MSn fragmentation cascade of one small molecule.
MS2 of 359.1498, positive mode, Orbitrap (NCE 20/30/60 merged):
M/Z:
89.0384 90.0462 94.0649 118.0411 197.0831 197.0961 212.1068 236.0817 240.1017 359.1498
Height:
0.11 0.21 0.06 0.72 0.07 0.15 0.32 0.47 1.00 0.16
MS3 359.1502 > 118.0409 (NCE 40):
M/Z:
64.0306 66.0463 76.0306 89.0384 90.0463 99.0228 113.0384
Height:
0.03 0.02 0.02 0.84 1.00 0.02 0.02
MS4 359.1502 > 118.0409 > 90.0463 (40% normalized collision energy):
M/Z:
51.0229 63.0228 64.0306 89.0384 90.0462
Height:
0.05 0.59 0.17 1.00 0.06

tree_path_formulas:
C21H19N4O2+ -(C15H15NO2)-> C6H4N3+
Q: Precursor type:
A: [M+H]+
Q: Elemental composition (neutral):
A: C21H18N4O2
Q: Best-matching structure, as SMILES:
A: COc1ccccc1NC(=O)c1ccc(Cn2nnc3ccccc32)cc1
Q: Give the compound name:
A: 4-(1H-1,2,3-benzotriazol-1-ylmethyl)-N-(2-methoxyphenyl)benzamide
